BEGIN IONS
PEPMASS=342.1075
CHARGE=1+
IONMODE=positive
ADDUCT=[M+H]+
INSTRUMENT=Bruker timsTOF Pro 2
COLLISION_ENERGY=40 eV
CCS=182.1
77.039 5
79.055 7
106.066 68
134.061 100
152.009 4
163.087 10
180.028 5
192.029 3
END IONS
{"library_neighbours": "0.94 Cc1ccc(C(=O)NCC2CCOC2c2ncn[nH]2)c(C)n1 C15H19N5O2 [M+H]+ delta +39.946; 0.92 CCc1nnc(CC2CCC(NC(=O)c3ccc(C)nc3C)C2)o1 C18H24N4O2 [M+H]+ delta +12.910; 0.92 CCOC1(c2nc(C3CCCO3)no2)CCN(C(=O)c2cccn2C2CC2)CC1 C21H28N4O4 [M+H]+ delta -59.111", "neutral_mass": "341.0998", "formula": "C18H16FN3OS", "precursor_ion": "C18H17FN3OS+", "fragments": "192.029 C10H7FNS+; 180.028 C9H7FNS+; 163.087 C9H11N2O+; 134.061 C8H8NO+; 106.066 C7H8N+", "groups": "amide, benzene ring, pyridine, thiazole, aryl fluoride", "smiles": "c1(CNC(=O)c2ccc(C)nc2C)nc(-c2ccccc2F)cs1"}
